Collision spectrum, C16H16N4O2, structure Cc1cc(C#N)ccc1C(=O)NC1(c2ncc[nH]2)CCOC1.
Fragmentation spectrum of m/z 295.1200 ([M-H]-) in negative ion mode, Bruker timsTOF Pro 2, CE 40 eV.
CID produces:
106.053|5(C6H6N2-) 107.062|100(C6H7N2-) 116.050|36(C8H6N-) 133.041|11(C7H5N2O-) 135.056|64(C7H7N2O-) 159.056|36(C9H7N2O-)
CCS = 169.3
